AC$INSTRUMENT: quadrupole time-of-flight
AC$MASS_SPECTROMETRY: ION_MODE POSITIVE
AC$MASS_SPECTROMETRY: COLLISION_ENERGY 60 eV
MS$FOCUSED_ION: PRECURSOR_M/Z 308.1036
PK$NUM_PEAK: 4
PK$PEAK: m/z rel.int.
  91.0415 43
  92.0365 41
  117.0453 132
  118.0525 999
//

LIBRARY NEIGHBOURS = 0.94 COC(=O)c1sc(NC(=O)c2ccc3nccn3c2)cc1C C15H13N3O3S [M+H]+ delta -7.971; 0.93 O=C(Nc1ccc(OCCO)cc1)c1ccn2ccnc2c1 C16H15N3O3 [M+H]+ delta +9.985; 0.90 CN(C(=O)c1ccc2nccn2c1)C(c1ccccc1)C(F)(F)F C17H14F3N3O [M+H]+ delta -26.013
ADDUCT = [M+H]+
CANDIDATE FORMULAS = C10H13N9OS (-0.2 ppm), C17H13N3O3 (+2.1 ppm), C14H20ClF2NS (-3.2 ppm), C12H14ClN7O (+4.8 ppm), C10H10FN9O2 (+7.1 ppm); 47 CHNOPSFCl formulas within 10 ppm
FORMULA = C17H13N3O3
PRECURSOR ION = C17H14N3O3+
FRAGMENTS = 118.0525 C7H6N2+, 117.0453 C7H5N2+, 91.0415 C6H5N+
SMILES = O=C1CCc2ccc(OC(=O)c3ccn4ccnc4c3)cc2N1
